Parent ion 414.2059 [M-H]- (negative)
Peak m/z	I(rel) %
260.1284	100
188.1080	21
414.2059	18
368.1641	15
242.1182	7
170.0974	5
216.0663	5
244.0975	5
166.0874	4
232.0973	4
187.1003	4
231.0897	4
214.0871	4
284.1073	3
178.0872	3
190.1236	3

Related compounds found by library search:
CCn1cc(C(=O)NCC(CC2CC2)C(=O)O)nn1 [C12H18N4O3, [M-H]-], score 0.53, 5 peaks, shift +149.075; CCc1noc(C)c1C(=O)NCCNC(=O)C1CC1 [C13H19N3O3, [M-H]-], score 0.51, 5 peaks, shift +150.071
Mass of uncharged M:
415.2147
Elemental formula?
C27H29NO3
Assign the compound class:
Phenylquinolines
Can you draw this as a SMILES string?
CCOC(=O)C1=C(C)NC2=C(C(=O)CC(C)(C)C2)C1c1ccc(-c2ccccc2)cc1
Which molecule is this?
ITD-1
Instrument:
Orbitrap ID-X
Energy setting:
NCE 45
